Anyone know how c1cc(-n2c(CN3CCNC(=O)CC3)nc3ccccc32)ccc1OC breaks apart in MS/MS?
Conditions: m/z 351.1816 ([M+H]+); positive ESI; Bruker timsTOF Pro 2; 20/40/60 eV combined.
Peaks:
85.077 8 C4H9N2+
182.085 8 C12H10N2+
193.077 13 C13H9N2+
194.084 15 C13H10N2+
205.077 10 C14H9N2+
206.085 85 C14H10N2+
210.080 5 C13H10N2O+
222.080 23 C14H10N2O+
225.103 24 C14H13N2O+
237.103 100 C15H13N2O+
333.171 19 C20H21N4O+
351.182 91 C20H23N4O2+
